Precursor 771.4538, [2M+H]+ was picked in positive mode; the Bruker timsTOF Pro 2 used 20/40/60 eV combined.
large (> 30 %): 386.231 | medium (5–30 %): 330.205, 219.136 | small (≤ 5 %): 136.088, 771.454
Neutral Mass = 385.2226
Formula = C19H27N7O2
Precursor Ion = C38H55N14O4+
Fragments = 386.231 C19H28N7O2+, 330.205 C16H24N7O+, 219.136 C10H15N6+
Groups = amide; piperidine; pyrazole
Smiles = CCC(=O)N1CCCC(C(=O)Nc2cnn(Cc3nnc4n3CCCC4)c2)C1
